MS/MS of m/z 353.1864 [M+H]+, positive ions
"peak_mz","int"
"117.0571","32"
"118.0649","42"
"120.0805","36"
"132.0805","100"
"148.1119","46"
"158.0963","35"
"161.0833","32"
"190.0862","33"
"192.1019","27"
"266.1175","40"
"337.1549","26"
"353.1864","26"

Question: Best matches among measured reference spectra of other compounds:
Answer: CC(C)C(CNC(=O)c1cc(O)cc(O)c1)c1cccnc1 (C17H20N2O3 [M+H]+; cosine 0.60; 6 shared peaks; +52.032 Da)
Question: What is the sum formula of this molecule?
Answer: C21H24N2O3
Question: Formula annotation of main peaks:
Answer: 266.1175 C17H16NO2+, 161.0833 C10H11NO+, 158.0963 C11H12N+
Question: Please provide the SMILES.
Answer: O(C)c1cc2c(cc1OC)N1C(=O)CC34C=CCN5CCC2C(CC3)C514
Question: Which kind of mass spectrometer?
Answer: Orbitrap ID-X
Question: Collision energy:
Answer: NCE 60%
